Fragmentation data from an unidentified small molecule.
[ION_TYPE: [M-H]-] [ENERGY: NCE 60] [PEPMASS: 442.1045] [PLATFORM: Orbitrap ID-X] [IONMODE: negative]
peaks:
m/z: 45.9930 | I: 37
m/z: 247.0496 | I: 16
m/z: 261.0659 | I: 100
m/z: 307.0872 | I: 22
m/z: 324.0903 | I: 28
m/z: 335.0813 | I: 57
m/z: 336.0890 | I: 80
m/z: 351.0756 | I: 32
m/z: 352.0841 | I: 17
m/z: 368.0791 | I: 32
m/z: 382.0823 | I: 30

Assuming [M-H]-, what neutral mass results? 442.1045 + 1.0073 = 443.1118 Da.
Only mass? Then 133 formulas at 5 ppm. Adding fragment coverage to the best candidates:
C24H17N3O6 +0.1 ppm, 100%
C11H24F2N3O11P +0.3 ppm, 100%
C14H15F2N9O6 +1.0 ppm, 100%
Coverage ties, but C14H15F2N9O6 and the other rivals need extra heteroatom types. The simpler C24H17N3O6 is right (+0.1 ppm; RDBE 18).
Interpretation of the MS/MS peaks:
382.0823 C22H12N3O4-, loss of C2H4O2
368.0791 C22H12N2O4-, loss of C2H4NO2
335.0813 C22H11N2O2-, loss of C2H5NO4
261.0659 C16H9N2O2-, loss of C8H7NO4
45.9930 NO2-, loss of C24H16N2O4
Observed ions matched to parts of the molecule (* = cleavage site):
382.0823 *Oc1ccc2nc(C=Cc3cccc([N+](=O)[O-])c3)n(-c3ccc(*)cc3)c(=O)c2c1
Which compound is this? QNZ46, C24H17N3O6, SMILES COc1ccc2nc(C=Cc3cccc([N+](=O)[O-])c3)n(-c3ccc(C(=O)O)cc3)c(=O)c2c1.
